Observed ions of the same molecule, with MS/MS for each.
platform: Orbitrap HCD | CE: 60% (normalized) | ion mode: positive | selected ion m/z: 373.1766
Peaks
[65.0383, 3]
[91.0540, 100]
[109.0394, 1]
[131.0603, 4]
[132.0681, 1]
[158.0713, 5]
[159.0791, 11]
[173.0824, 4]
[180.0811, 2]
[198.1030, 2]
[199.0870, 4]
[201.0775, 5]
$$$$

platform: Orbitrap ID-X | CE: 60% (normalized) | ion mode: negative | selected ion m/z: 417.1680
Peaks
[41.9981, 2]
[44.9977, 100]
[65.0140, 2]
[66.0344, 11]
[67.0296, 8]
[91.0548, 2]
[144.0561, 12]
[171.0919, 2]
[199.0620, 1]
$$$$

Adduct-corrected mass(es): 372.1693 from 373.1766 as [M+H]+; 372.1698 from 417.1680 as [M+HCOO]-.
What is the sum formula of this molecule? C21H20N6O
Product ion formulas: from the [M+HCOO]- precursor, 144.0561 C8H6N3-; 67.0296 C3H3N2-; 66.0344 C4H4N-
Any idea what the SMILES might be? Cc1c(C(=O)NCc2ccc(-n3ccnc3)nc2)cnn1Cc1ccccc1
